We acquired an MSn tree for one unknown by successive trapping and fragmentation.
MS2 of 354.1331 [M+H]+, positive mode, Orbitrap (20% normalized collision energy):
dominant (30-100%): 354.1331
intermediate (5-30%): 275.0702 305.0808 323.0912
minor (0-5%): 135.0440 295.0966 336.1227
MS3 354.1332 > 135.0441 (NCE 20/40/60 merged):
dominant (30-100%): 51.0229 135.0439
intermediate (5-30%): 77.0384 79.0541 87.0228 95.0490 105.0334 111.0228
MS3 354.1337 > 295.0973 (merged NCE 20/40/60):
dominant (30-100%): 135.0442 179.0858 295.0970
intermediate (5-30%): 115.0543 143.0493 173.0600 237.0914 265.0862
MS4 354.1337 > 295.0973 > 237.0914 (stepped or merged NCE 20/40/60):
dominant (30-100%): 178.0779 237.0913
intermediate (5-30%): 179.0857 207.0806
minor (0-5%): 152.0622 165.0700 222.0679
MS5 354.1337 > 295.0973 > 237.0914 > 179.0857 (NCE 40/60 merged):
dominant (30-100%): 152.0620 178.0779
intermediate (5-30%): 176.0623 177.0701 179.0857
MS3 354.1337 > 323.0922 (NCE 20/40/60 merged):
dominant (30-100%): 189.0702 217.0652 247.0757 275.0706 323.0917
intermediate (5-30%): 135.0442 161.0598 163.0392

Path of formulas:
C20H20NO5+ -(C12H13NO3)-> C8H7O2+
C20H20NO5+ -(C2H5NO)-> C18H15O4+ -(C2H2O2)-> C16H13O2+ -(C2H2O2)-> C14H11+
C20H20NO5+ -(CH5N)-> C19H15O5+
Formula: C20H19NO5
Chemotaxonomic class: Hexahydrobenzophenanthridine alkaloids
Deduced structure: CN1Cc2c(ccc3c2OCO3)C2C(O)Cc3cc4c(cc3C21)OCO4
Chemical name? Chelidonine
